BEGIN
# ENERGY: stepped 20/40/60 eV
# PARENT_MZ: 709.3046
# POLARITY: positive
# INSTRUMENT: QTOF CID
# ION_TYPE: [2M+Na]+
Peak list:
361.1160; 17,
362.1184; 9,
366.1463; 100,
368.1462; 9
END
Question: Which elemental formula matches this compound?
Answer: C15H25N3O4S
